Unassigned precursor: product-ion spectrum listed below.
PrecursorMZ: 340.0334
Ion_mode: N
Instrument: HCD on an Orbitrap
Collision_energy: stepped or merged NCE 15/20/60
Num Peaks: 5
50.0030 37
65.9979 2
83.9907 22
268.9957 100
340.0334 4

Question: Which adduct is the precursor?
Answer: [M-H]-
Question: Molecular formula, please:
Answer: C14H13ClFN3O2S
Question: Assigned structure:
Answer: CCNC(=O)c1nc(C(=O)NCc2ccc(F)c(Cl)c2)cs1
